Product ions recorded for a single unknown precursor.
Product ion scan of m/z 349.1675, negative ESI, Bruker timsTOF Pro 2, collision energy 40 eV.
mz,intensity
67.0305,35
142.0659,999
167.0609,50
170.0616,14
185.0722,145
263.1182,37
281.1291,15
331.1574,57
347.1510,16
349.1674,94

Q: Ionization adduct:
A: [M-H]-
Q: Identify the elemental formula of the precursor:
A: C20H21N4O2-
Q: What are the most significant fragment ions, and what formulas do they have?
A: 331.1574 C20H19N4O-; 263.1182 C17H15N2O-; 185.0722 C11H9N2O-; 167.0609 C11H7N2-; 142.0659 C10H8N-; 67.0305 C3H3N2-
Q: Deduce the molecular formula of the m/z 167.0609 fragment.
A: C11H7N2-
Q: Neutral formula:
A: C20H22N4O2
Q: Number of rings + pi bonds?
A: 12
Q: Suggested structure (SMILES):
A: O=C(NC1CC(Cn2ccnc2)CC1O)c1[nH]ccc1-c1ccccc1
